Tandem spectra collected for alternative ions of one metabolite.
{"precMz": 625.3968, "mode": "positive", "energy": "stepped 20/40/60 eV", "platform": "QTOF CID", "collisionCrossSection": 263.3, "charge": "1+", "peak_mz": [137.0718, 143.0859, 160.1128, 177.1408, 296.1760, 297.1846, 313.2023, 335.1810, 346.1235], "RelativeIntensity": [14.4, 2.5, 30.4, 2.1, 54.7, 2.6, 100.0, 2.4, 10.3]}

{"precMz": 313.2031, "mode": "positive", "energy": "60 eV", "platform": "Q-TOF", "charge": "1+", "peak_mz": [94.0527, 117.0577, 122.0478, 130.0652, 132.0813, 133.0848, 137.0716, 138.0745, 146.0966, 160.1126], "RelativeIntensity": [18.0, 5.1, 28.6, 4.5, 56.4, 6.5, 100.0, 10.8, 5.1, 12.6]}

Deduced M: 312.1948 from 625.3968 as [2M+H]+; 312.1958 from 313.2031 as [M+H]+.
FORMULA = C18H24N4O
FRAGMENTS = from the [M+H]+ precursor, 160.1126 C11H14N+; 137.0716 C7H9N2O+; 132.0813 C9H10N+; 122.0478 C6H6N2O+; 94.0527 C5H6N2+
SMILES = C1Cc2cc(CCN)ccc2N(C(=O)c2cc(C(C)C)[nH]n2)C1
NAME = 2-{1-[5-(propan-2-yl)-1H-pyrazole-3-carbonyl]-1,2,3,4-tetrahydroquinolin-6-yl}ethan-1-amine
